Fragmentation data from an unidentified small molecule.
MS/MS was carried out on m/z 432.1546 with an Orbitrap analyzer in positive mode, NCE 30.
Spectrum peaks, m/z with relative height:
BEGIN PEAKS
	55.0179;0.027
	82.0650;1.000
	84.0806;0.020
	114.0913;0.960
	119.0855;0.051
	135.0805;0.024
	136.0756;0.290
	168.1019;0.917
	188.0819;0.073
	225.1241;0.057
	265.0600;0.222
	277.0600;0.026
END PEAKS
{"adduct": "[M+H]+", "neutral_mass": "431.1473", "precursor_ion": "C19H23ClN7O3+", "fragments": "265.0600 C10H10ClN6O+; 168.1019 C9H14NO2+; 136.0756 C8H10NO+; 114.0913 C6H12NO+; 82.0650 C5H8N+", "formula": "C19H22ClN7O3", "rdbe": "12", "groups": "amide, methoxy, pyrrolidine, pyrazole, pyrimidine, aryl chloride", "smiles": "C=CC(=O)N1CC(COc2nc(Nc3cnn(C)c3)nc3[nH]cc(Cl)c23)C(OC)C1"}
